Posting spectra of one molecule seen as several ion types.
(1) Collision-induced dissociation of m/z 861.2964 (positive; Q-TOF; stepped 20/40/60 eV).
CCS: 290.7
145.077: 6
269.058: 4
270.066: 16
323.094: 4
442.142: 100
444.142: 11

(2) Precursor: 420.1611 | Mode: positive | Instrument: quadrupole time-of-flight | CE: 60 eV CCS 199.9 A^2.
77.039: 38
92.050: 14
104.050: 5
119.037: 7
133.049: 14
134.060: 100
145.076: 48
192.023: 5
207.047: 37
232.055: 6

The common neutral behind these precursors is 419.1536 from 861.2964 as [2M+Na]+; 419.1538 from 420.1611 as [M+H]+.
1. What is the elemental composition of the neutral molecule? C21H21N7OS
2. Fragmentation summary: from the [M+H]+ precursor, 232.055 C11H10N3OS+; 77.039 C6H5+
3. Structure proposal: C=CCn1c(SC(C)c2nnnn2-c2ccccc2)nnc1-c1ccc(OC)cc1
